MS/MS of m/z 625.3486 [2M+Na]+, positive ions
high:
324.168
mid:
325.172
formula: C17H23N3O2
instrument: Bruker timsTOF Pro 2
collision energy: 40 eV
ccs: 254.0
